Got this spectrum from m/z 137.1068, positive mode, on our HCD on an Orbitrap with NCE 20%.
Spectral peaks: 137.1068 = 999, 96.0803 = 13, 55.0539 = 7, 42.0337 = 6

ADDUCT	[M+H]+
NEUTRAL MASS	136.1000
PRECURSOR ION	C8H13N2+
FORMULA	C8H12N2
RDBE	4
CLASS	Pyrazines
NAME	2,3,5,6-Tetramethylpyrazine
SMILES	n1c(C)c(C)nc(C)c1C
